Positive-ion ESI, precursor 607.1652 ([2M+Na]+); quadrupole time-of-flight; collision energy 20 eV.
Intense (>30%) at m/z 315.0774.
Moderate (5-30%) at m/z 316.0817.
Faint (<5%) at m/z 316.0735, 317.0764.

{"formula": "C14H16N2O3S", "fragments": "315.0774 C14H16N2NaO3S+", "rdbe": "8"}
